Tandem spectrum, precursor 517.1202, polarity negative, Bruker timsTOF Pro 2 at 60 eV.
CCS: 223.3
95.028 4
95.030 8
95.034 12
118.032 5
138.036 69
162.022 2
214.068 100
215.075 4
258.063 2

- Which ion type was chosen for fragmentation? [2M-H]-
- If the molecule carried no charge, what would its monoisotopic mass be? 259.0645
- Formula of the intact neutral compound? C14H10FNO3
- Annotated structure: O=C(O)c1cccc(NC(=O)c2ccc(F)cc2)c1
- What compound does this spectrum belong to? 3-(4-fluorobenzamido)benzoic acid
